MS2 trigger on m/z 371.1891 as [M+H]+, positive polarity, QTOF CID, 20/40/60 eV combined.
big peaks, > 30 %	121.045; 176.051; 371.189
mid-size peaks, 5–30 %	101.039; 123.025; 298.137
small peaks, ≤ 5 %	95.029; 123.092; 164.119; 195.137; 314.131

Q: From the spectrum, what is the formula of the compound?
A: C20H23FN4O2
Q: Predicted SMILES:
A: Cc1nn(Cc2ncc(-c3ccc(F)cc3)o2)c(C)c1C1COCCN1C
Q: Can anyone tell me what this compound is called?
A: 3-(1-{[5-(4-fluorophenyl)-1,3-oxazol-2-yl]methyl}-3,5-dimethyl-1H-pyrazol-4-yl)-4-methylmorpholine
